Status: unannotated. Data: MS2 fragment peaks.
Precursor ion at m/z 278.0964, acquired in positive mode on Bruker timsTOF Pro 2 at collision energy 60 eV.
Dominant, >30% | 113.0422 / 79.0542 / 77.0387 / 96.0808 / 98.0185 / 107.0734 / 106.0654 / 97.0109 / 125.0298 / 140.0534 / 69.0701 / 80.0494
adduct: [M+H]+
formula: C13H15N3O2S
smiles: CC(C)(C)c1ncsc1C(=O)Nc1ncccc1O
